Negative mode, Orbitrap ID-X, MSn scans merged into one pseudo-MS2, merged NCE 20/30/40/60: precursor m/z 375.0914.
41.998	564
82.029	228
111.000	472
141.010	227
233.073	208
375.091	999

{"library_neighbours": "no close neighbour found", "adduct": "[M-H]-", "neutral_mass": "376.0990", "candidate_formulas": "C19H18ClFN2O3 (-0.9 ppm), C14H18ClF5N2O2 (+2.6 ppm), C21H17N2O3P (+2.7 ppm); 72 CHNOPSFCl formulas within 5 ppm", "formula": "C19H18ClFN2O3", "fragments": "233.073 C12H10FN2O2-; 82.029 C4H4NO-; 41.998 CNO-", "smiles": "COc1ccc(Cl)cc1C(=O)NCC1CC(=O)N(c2ccc(F)cc2)C1"}
